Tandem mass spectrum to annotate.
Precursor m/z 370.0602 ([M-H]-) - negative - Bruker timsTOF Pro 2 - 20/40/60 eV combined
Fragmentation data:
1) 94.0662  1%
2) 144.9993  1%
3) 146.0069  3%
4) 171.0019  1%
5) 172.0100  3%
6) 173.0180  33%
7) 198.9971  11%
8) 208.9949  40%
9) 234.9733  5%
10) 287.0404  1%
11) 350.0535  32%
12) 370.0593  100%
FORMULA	C16H16ClF2N3OS
SMILES	O=C(Nc1ccc(-c2ccc(Cl)s2)nc1)N1CCCC(F)(F)CC1
